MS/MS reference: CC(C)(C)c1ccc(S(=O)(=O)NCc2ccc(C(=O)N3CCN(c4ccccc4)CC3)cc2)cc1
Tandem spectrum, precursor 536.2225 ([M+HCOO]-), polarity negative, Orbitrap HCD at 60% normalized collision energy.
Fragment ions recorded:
n	ProductMz	relative abundance
1	63.962	30
2	64.970	93
3	118.065	2
4	121.029	7
5	149.096	6
6	181.068	2
7	197.063	100
8	265.134	26
9	490.216	21
